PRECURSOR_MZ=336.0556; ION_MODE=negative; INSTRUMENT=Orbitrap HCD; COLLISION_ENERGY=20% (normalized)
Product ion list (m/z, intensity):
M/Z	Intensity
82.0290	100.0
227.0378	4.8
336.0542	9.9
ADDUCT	[M-H]-
FORMULA	C15H13ClFN3O3
PRECURSOR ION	C15H12ClFN3O3-
SMILES	C(=O)(c1cc(C)on1)N1CC(C(=O)Nc2ccc(F)c(Cl)c2)C1
